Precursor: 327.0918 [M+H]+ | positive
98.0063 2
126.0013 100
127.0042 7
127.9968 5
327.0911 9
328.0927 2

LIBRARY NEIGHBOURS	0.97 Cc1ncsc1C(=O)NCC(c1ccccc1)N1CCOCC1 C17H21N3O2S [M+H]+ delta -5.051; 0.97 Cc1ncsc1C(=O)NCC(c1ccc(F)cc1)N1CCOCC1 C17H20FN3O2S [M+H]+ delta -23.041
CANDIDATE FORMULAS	C16H14N4O2S (+2.4 ppm), C9H17ClFN6O2P (+6.8 ppm), C9H14F3N6O2P (-7.0 ppm), C11H12F2N8S (-8.7 ppm), C10H19ClN4O4S (+9.1 ppm); 84 CHNOPSFCl formulas within 10 ppm
FORMULA	C16H14N4O2S
SMILES	Cc1ncsc1-c1nc(-c2cccc(NC(=O)C3CC3)c2)no1
INSTRUMENT	Bruker timsTOF Pro 2
COLLISION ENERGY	20 eV
CCS	183.7
